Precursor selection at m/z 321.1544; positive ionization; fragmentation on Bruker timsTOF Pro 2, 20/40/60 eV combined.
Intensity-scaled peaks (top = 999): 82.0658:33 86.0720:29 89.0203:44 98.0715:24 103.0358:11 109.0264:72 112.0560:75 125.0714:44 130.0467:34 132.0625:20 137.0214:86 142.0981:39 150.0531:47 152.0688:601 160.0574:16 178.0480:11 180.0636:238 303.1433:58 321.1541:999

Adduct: [M+H]+
Formula: C13H19F3N4O2
Smiles: n1oc(CC)nc1CCNC(=O)C1CN(C)CC1C(F)(F)F
